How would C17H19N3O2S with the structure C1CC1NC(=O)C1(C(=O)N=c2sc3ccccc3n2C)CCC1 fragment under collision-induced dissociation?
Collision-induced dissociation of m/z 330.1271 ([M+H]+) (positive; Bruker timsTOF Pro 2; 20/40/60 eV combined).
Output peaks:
149.030(2.6)
176.005(5.2) "C8H4N2OS+"
191.029(100.0) "C9H7N2OS+"
273.070(6.5) "C14H13N2O2S+"
330.127(9.8) "C17H20N3O2S+"
CCS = 177.6
